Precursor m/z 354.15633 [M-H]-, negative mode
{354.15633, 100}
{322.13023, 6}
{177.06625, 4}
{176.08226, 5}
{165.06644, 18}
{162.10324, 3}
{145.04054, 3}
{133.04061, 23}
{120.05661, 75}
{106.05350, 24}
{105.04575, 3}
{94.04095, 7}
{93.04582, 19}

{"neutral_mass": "355.1644", "candidate_formulas": "C14H25F3N3O2P (-0.1 ppm), C10H22F5N5O3 (-1.9 ppm), C18H21N5O3 (-2.3 ppm); 25 CHNOPSFCl formulas within 5 ppm", "formula": "C18H21N5O3", "precursor_ion": "C18H20N5O3-", "fragments": "322.13023 C17H16N5O2-; 176.08226 C9H10N3O-; 165.06644 C8H9N2O2-; 133.04061 C7H5N2O-; 120.05661 C6H6N3-; 106.05350 C6H6N2-; 94.04095 C4H4N3-; 93.04582 C5H5N2-", "smiles": "COC(=O)Nc1ccc(NC(=O)C2CCCN(c3cnccn3)C2)cc1", "instrument": "Orbitrap ID-X", "collision_energy": "NCE 20/45/60 merged"}
